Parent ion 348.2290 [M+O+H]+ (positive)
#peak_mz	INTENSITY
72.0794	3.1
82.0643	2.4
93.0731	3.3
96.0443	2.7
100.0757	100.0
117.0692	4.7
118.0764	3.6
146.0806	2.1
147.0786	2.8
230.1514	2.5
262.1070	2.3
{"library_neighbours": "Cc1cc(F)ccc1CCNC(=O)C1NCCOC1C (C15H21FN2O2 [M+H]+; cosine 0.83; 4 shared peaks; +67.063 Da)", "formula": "C19H29N3O2", "fragments": "118.0764 C9H10+, 117.0692 C9H9+, 100.0757 C5H10NO+", "diagnostic_ions": "100.0757 = methylene-morpholinium", "rdbe": "7", "smiles": "O=C(CN1CCOCC1)N1CCN(CCCc2ccccc2)CC1", "instrument": "Bruker timsTOF Pro 2", "collision_energy": "40 eV", "ccs": "183.0"}
